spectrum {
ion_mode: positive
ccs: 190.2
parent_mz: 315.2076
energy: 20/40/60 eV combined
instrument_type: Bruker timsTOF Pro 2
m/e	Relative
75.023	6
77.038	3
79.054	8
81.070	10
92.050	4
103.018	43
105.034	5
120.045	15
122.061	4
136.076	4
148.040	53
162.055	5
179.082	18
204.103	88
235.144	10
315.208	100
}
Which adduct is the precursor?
[M+H-H2O]+
Elemental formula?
C19H28N2O3
What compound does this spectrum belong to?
N4-tert-butyl-N1-[(1-hydroxycyclopentyl)methyl]-N1-methylbenzene-1,4-dicarboxamide
Report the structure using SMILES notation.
CN(CC1(O)CCCC1)C(=O)c1ccc(C(=O)NC(C)(C)C)cc1
